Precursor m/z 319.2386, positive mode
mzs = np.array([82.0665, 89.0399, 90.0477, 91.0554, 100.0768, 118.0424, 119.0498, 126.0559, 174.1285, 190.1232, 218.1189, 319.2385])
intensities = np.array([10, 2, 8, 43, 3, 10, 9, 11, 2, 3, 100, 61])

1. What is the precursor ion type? [M+H]+
2. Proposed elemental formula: C19H30N2O2
3. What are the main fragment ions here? 218.1189 C13H16NO2+; 126.0559 C6H8NO2+; 91.0554 C7H7+
4. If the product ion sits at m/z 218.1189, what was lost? C6H15N
5. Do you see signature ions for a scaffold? 91.0554 = benzyl/tropylium
6. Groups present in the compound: amide, tertiary amine, benzene ring, pyrrolidine
7. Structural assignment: c1(C(=O)N2CCCC2COC(C)(C)C)ccc(CN(C)C)cc1
8. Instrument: Bruker timsTOF Pro 2
9. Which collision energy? stepped 20/40/60 eV
10. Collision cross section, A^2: 193.7
